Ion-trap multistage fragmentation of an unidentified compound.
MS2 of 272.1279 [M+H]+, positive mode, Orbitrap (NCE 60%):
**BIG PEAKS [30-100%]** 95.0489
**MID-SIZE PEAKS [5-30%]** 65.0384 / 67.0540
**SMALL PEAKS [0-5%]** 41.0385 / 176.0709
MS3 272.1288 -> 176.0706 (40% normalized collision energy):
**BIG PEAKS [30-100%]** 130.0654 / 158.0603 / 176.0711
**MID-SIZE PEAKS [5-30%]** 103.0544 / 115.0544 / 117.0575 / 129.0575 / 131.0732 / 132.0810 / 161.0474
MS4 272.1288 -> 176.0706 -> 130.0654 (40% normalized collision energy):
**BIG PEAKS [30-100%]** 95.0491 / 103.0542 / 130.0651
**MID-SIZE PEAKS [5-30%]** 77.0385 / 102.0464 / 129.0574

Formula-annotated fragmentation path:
C16H18NO3+ -(C6H8O)-> C10H10NO2+ -(CH2O2)-> C9H8N+
What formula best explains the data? C16H17NO3. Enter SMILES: Cc1ccoc1CN1CCc2c(cccc2C(=O)O)C1.
